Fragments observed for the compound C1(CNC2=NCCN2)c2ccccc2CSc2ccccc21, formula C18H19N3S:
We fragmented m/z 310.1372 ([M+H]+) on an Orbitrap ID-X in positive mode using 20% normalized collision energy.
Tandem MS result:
91.054 2 C7H7+
147.026 6 C9H7S+
223.058 6 C15H11S+
225.073 100 C15H13S+
310.137 40 C18H20N3S+
